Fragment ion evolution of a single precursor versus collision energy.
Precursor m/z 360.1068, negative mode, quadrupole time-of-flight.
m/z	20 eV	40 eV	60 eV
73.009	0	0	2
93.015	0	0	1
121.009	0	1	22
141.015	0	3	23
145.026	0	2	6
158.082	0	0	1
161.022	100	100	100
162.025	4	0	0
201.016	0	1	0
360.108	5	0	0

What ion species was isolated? [M-H]-. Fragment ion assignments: 161.022 C7H4F3O-; 141.015 C7H3F2O-; 121.009 C7H2FO-. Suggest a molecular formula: C16H18F3NO5. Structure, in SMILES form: O=C(O)CN(C(=O)COc1ccc(C(F)(F)F)cc1)C1CCOCC1.
